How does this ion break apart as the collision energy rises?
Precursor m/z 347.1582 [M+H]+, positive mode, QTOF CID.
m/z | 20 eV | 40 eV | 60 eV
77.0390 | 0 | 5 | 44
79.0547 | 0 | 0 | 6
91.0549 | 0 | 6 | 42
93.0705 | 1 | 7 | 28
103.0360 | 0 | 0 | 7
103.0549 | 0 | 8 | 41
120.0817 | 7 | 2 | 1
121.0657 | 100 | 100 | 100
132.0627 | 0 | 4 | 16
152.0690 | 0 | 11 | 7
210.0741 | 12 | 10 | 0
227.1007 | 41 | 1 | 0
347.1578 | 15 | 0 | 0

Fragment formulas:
227.1007 C8H14F3N2O2+; 210.0741 C8H11F3NO2+; 152.0690 C6H9F3N+; 132.0627 C6H8F2N+; 103.0549 C5H8FO+; 77.0390 C6H5+
Based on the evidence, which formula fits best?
C16H21F3N2O3
Write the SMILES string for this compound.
COC1(C(F)(F)F)CCN(C(=O)NC2CCCc3occc32)CC1
Can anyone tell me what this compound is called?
4-methoxy-N-(4,5,6,7-tetrahydro-1-benzofuran-4-yl)-4-(trifluoromethyl)piperidine-1-carboxamide
